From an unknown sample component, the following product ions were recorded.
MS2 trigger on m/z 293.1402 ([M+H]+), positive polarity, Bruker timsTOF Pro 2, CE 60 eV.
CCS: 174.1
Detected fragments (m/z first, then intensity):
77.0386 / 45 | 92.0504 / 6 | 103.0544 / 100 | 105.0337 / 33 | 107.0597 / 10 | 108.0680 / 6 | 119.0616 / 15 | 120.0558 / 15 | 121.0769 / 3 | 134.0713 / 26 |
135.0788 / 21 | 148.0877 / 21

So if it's [M+H]+, the molecule itself is 293.1402 - 1.0073 = 292.1329 Da.
10 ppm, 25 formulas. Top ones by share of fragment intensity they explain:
C17H16N4O +1.8 ppm, 100%
C14H17FN4O2 -2.2 ppm, 100%
C15H21N2O2P -3.9 ppm, 93%
C14H20N4OS -9.8 ppm, 100%
Rather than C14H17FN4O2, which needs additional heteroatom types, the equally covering C17H16N4O is selected (+1.8 ppm, RDBE 12).
Consistent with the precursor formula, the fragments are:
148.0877 C8H10N3+, loss of C9H7NO
134.0713 C7H8N3+, loss of C10H9NO
120.0558 C6H6N3+, loss of C11H11NO
119.0616 C7H7N2+, loss of C10H10N2O
77.0386 C6H5+, loss of C11H12N4O; phenyl
Q: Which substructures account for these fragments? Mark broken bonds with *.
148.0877 *CN1CCc2cncnc2C1
134.0713 *N1CCc2cncnc2C1
119.0616 *CCc1cncnc1C*
77.0386 *c1ccccc1
Assigned: 5-phenyl-2-({5H,6H,7H,8H-pyrido[3,4-d]pyrimidin-7-yl}methyl)-1,3-oxazole / C17H16N4O / c1ccc(-c2cnc(CN3CCc4cncnc4C3)o2)cc1
